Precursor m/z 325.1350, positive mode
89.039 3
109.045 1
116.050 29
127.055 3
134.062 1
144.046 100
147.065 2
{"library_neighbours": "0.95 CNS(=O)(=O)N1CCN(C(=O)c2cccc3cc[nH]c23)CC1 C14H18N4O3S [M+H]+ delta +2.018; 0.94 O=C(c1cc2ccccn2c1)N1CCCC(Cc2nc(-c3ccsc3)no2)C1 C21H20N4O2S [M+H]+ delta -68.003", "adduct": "[M+H]+", "candidate_formulas": "C19H17FN2O2 (+1.0 ppm), C15H26Cl2O3 (+5.6 ppm), C8H19F3N4O6 (+6.3 ppm); 48 CHNOPSFCl formulas within 10 ppm", "formula": "C19H17FN2O2", "fragments": "116.050 C8H6N+", "smiles": "N#CCc1cccc(C(=O)N2CC(O)CC2c2cccc(F)c2)c1", "instrument": "Bruker timsTOF Pro 2", "collision_energy": "40 eV", "ccs": "171.8"}
